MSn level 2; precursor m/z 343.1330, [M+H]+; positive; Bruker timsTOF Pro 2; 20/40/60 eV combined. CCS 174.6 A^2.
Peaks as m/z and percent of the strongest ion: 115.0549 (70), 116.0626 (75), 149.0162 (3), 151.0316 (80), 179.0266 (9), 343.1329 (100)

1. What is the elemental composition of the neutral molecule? C18H19ClN4O
2. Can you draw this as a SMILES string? O=C(N1CCN(c2cccnn2)CC1)C1(c2cccc(Cl)c2)CC1
